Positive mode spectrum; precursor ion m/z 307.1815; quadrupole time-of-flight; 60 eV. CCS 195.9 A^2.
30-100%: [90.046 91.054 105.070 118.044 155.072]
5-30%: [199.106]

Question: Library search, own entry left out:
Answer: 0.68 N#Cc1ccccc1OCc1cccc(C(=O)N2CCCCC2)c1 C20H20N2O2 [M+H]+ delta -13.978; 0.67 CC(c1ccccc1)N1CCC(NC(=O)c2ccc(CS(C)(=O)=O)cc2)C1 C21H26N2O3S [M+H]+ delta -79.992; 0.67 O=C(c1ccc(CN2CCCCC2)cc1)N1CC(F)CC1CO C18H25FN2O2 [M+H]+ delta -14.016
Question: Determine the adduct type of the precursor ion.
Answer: [M+H]+
Question: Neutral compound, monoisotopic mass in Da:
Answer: 306.1744
Question: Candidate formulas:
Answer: C17H23FN2O2 (-0.4 ppm), C10H23FN8S (-2.7 ppm), C10H20F2N8O (+4.6 ppm), C9H22N8O4 (-7.1 ppm); 17 CHNOPSFCl formulas within 10 ppm
Question: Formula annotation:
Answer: C17H23FN2O2
Question: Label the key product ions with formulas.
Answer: 155.072 C11H9N+, 91.054 C7H7+, 90.046 C7H6+
Question: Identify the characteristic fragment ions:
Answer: 91.054 = benzyl/tropylium
Question: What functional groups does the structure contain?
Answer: amide, alcohol, tertiary amine, benzene ring, pyrrolidine
Question: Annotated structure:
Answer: O=C(c1ccc(CN2CCCC2)cc1)N1CC(F)CC1CO
Question: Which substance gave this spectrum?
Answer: [(2S,4S)-4-fluoro-1-{4-[(pyrrolidin-1-yl)methyl]benzoyl}pyrrolidin-2-yl]methanol
